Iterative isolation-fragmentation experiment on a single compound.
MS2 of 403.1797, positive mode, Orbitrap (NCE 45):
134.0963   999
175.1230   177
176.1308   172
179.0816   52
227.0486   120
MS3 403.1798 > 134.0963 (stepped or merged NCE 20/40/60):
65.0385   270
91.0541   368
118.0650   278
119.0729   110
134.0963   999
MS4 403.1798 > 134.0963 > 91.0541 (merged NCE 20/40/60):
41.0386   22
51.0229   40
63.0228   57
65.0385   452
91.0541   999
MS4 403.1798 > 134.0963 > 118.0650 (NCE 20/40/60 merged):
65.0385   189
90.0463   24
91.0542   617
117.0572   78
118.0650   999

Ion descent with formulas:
C20H27N4O3S+ -(C11H15N3O3S)-> C9H12N+ -(C2H5N)-> C7H7+
C20H27N4O3S+ -(C11H15N3O3S)-> C9H12N+ -(CH4)-> C8H8N+
The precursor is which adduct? [M+H]+
What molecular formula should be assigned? C20H26N4O3S
Record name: 2-METHYL-8-{[4-(2-METHYLPHENYL)PIPERAZIN-1-YL]SULFONYL}-1H,2H,3H,4H,5H-PYRROLO[1,2-A][1,4]DIAZEPIN-1-ONE
Annotation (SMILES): Cc1ccccc1N1CCN(S(=O)(=O)c2cc3n(c2)CCCN(C)C3=O)CC1
